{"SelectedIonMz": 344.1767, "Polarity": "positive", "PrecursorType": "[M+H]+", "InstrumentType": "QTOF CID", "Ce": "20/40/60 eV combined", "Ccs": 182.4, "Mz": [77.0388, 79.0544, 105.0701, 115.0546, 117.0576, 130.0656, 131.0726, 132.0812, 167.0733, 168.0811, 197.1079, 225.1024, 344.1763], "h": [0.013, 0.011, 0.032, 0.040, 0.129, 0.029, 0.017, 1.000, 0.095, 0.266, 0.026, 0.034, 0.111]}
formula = C22H21N3O
precursor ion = C22H22N3O+
fragments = 168.0811 C12H10N+; 132.0812 C9H10N+; 117.0576 C8H7N+
smiles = O=C(CN1CCc2ccccc21)NC(c1ccccc1)c1ccccn1
name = 2-(2,3-dihydro-1H-indol-1-yl)-N-[phenyl(pyridin-2-yl)methyl]acetamide
